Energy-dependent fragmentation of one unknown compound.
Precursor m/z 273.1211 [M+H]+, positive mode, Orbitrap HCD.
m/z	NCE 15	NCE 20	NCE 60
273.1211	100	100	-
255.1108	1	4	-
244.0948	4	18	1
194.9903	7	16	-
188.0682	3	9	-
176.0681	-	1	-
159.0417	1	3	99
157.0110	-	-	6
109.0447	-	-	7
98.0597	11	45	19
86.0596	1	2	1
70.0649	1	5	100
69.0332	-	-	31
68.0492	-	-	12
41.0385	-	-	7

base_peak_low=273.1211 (C13H16F3N2O+); base_peak_high=70.0649 (C4H8N+)
1. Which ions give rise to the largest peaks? 244.0948 C12H13F3NO+, 159.0417 C8H6F3+, 98.0597 C5H8NO+, 70.0649 C4H8N+, 69.0332 C4H5O+, 68.0492 C4H6N+
2. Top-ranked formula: C13H15F3N2O
3. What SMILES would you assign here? C(F)(F)(F)c1cccc(CNC(=O)C2CCNC2)c1
